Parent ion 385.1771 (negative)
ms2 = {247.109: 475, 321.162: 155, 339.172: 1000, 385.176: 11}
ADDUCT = [M+HCOO]-
FORMULA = C20H24N2O3
FRAGMENTS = 339.172 C20H23N2O3-, 321.162 C20H21N2O2-, 247.109 C13H15N2O3-
SMILES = C(C)(=O)Nc1ccc(C)c(C(=O)NC(C)C(O)Cc2ccccc2)c1
INSTRUMENT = Bruker timsTOF Pro 2
COLLISION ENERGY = 20 eV
CCS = 197.8
